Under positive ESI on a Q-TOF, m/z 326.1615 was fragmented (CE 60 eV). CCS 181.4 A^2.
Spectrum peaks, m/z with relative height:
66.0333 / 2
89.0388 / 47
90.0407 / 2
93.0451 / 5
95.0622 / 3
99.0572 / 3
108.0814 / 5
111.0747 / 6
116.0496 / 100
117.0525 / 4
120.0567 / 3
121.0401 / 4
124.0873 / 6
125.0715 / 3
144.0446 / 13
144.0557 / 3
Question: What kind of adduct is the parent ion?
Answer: [M+H]+
Question: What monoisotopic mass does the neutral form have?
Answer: 325.1539
Question: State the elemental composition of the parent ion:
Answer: C17H20N5O2+
Question: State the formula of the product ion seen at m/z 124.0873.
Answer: C6H10N3+
Question: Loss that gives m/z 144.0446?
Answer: C8H14N4O
Question: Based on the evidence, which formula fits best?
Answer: C17H19N5O2
Question: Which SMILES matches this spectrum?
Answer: Cc1cc(C#N)ccc1C(=O)N(C)CC1OCCC1c1ncn[nH]1
Question: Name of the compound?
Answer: 4-cyano-N,2-dimethyl-N-{[(2S,3S)-3-(1H-1,2,4-triazol-5-yl)oxolan-2-yl]methyl}benzamide
